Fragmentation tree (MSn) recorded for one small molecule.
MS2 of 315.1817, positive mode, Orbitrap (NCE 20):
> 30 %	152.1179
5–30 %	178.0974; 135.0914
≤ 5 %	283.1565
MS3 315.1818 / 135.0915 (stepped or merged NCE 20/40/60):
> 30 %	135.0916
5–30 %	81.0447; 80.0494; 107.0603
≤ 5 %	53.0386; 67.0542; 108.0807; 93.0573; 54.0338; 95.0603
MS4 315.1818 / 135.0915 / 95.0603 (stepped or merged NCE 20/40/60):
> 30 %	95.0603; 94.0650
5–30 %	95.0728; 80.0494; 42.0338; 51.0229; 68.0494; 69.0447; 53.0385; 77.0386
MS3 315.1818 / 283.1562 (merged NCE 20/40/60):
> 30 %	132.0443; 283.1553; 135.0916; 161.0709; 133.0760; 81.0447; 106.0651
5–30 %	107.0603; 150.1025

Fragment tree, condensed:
C17H23N4O2+, minus C9H12N2O2 gives C8H11N2+, minus C3H4 gives C5H7N2+
C17H23N4O2+, minus CH4O gives C16H19N4O+
1. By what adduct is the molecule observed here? [M+H]+
2. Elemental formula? C17H22N4O2
3. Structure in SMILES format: COCc1cccc(NC(=O)N2CCCCC2c2ccn[nH]2)c1
